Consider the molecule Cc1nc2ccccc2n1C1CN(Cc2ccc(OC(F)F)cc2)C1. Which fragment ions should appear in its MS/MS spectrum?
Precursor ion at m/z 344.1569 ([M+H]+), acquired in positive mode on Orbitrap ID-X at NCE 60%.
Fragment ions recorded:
30-100%	107.049 [C7H7O+]; 109.039; 157.046 [C8H7F2O+]
5-30%	86.096
0-5%	58.065 [C3H8N+]; 171.049 [C8H7F2NO+]
